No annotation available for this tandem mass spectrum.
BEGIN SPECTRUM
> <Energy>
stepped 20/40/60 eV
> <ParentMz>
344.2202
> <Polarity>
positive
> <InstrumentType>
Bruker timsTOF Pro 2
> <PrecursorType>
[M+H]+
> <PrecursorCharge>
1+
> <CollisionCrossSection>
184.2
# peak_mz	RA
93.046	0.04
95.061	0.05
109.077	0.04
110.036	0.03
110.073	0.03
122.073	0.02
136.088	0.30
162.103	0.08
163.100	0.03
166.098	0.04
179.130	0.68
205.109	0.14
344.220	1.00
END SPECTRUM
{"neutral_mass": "343.2121", "precursor_ion": "C17H26N7O+", "fragments": "205.109 C10H13N4O+; 179.130 C9H15N4+; 166.098 C8H12N3O+; 162.103 C9H12N3+; 136.088 C7H10N3+; 109.077 C6H9N2+; 95.061 C5H7N2+; 93.046 C5H5N2+", "formula": "C17H25N7O", "rdbe": "9", "groups": "aniline nitrogen; urea; piperazine; pyrazole; pyrimidine", "smiles": "Cc1nccc(N2CCN(C(=O)Nc3cnn(CC(C)C)c3)CC2)n1"}
